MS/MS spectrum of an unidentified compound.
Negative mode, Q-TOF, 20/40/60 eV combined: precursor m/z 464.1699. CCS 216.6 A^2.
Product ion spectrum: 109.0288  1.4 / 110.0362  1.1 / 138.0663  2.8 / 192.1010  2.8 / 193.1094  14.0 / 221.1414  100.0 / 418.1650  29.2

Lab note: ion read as [M+HCOO]-, so M = 464.1699 - 44.9982 = 419.1717 Da.
Taking C20H26ClN5O3 from the 133 candidates at 10 ppm (-1.7 ppm error, RDBE 10).
Which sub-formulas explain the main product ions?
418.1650 C20H25ClN5O3-, loss of formic acid from the adduct (CH2O2)
221.1414 C11H17N4O-, loss of C10H10ClNO4
193.1094 C9H13N4O-, loss of C12H14ClNO4
Substructures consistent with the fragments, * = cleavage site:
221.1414 *N1CCC(Nc2cc(OCC)ncn2)CC1
193.1094 *Oc1cc(NC2CCN(*)CC2)ncn1
Which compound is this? N-[(4-chloro-2-methoxyphenyl)methyl]-4-[(6-ethoxypyrimidin-4-yl)amino]piperidine-1-carboxamide, C20H26ClN5O3, SMILES N(Cc1ccc(Cl)cc1OC)C(=O)N1CCC(Nc2cc(OCC)ncn2)CC1.
